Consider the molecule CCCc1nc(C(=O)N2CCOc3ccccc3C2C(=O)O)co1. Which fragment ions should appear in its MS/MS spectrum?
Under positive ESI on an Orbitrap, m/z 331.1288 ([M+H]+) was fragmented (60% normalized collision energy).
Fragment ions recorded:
45.034,6 [C2H5O+]
55.054,43
67.042,5 [C4H5N+]
72.044,3 [C3H6NO+]
80.050,7 [C5H6N+]
82.065,11 [C5H8N+]
110.060,47 [C6H8NO+]
133.029,3 [C8H5O2+]
137.071,45 [C7H9N2O+]
148.076,15 [C9H10NO+]
156.066,100
181.097,12 [C9H13N2O2+]
